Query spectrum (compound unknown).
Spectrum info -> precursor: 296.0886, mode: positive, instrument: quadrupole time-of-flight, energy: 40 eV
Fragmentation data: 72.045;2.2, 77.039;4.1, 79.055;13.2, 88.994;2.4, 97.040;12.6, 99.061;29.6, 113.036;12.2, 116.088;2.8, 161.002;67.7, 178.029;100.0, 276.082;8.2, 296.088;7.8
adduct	[M+H]+
formula	C10H15F2N3O3S
smiles	Cc1onc(N)c1S(=O)(=O)NC1CCC(F)(F)CC1
name	3-amino-N-(4,4-difluorocyclohexyl)-5-methyl-1,2-oxazole-4-sulfonamide
